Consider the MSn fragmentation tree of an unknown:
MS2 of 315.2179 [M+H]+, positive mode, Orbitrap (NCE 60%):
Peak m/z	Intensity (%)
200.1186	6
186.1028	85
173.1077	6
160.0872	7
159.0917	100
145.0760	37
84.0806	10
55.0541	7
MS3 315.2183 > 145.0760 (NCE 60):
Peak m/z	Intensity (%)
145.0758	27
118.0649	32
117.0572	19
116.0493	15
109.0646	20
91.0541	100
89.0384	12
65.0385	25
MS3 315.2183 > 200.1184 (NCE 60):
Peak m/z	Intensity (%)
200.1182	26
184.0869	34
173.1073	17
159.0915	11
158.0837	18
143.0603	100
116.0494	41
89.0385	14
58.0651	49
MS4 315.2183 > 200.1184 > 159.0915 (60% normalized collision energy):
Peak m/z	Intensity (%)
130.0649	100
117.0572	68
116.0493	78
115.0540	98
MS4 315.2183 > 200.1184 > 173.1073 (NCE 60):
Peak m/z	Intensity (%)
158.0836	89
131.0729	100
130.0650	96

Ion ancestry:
C18H27N4O+ -(C9H18N2O)-> C9H9N2+
C18H27N4O+ -(C6H13NO)-> C12H14N3+ -(C2H3N)-> C10H11N2+
C18H27N4O+ -(C6H13NO)-> C12H14N3+ -(CHN)-> C11H13N2+
Formula: C18H26N4O
Smiles: CC1CN(CC(C)(C)O)CCN1c1ncnc2ccc(C)cc12
Name: 2-methyl-1-[3-methyl-4-(6-methylquinazolin-4-yl)piperazin-1-yl]propan-2-ol
